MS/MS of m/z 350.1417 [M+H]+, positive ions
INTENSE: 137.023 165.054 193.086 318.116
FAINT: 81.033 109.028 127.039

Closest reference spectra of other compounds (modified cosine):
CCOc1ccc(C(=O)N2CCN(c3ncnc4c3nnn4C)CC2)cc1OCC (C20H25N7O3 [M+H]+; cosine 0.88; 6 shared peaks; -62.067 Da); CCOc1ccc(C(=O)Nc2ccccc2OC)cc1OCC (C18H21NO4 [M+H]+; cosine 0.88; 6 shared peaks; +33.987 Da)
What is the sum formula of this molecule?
C18H23NO4S
Which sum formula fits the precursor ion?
C18H24NO4S+
Annotate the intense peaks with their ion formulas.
318.116 C17H20NO3S+; 193.086 C11H13O3+; 165.054 C9H9O3+
Suggested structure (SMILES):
CCOc1ccc(C(=O)NCC(OC)c2ccsc2)cc1OCC
Which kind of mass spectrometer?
Orbitrap ID-X
Which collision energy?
merged NCE 15/20/60
